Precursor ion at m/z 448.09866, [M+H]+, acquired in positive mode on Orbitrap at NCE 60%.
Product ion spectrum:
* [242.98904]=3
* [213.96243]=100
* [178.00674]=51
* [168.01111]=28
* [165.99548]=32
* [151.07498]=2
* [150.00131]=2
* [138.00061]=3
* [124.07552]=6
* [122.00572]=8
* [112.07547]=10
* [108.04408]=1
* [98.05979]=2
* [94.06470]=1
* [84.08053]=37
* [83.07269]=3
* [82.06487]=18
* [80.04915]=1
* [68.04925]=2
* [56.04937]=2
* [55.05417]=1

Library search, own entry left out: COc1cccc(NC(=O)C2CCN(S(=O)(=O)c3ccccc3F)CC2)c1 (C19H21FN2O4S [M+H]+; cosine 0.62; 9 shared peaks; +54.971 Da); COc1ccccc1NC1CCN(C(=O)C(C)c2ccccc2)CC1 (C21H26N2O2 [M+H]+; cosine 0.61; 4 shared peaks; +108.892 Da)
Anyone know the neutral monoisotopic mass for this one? 447.0923
Formulas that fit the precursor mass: C20H21N3O5S2 (-2.0 ppm), C12H26Cl2F2N3O6P (+2.1 ppm), C14H27Cl2N5O3S2 (-4.1 ppm); 150 CHNOPSFCl formulas within 5 ppm
From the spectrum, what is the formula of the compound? C20H21N3O5S2
Neutral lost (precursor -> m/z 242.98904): C12H15NO2
Any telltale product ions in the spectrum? 84.08053 = tetrahydropyridinium (piperidine type)
SMILES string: COc1cccc(NC(=O)C2CCN(S(=O)(=O)c3ccc4[nH]c(=O)sc4c3)CC2)c1
